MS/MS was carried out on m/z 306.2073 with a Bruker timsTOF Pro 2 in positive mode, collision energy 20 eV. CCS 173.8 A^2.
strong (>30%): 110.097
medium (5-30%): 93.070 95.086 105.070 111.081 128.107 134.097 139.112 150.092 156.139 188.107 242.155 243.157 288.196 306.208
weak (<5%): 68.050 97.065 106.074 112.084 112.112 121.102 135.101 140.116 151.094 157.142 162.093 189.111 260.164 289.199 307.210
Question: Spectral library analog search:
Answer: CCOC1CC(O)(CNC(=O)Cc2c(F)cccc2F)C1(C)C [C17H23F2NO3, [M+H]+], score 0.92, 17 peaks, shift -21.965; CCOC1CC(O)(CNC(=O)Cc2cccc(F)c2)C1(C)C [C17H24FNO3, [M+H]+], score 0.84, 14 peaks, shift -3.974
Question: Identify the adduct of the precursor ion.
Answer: [M+H]+
Question: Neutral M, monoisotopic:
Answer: 305.1991
Question: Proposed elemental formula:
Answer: C18H27NO3
Question: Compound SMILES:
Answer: CCOC1CC(O)(CNC(=O)C(C)c2ccccc2)C1(C)C
Question: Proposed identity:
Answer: (2R)-N-[(3-ethoxy-1-hydroxy-2,2-dimethylcyclobutyl)methyl]-2-phenylpropanamide
